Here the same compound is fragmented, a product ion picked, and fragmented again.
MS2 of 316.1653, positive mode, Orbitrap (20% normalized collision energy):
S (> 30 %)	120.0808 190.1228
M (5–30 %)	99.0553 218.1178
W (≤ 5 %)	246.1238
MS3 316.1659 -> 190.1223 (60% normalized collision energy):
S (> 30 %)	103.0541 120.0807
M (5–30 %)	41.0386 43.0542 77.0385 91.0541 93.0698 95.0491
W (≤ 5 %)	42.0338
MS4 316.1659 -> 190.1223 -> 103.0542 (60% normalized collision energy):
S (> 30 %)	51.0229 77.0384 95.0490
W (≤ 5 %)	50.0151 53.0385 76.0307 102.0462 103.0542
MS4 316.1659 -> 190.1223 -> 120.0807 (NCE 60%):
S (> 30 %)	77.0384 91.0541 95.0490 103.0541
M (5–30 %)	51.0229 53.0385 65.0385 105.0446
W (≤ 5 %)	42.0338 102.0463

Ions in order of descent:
C17H22N3O3+ -(C5H6N2O2)-> C12H16NO+ -(C4H9NO)-> C8H7+
C17H22N3O3+ -(C5H6N2O2)-> C12H16NO+ -(C4H6O)-> C8H10N+
Adduct: [M+H]+
Elemental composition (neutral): C17H21N3O3
Write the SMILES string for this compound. Cc1cc(NC(=O)C(Cc2ccccc2)NC(=O)C(C)C)no1
